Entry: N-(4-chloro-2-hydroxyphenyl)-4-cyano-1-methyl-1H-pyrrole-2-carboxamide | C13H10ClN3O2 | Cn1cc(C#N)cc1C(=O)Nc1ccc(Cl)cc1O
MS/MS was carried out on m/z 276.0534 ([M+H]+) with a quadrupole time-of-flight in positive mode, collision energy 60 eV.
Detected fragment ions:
large [above 30% of base peak]: 78.0340	105.0451	133.0399. medium [5-30%]: 98.9994	103.0293	107.0598	114.0108. small [below 5%]: 64.0169.
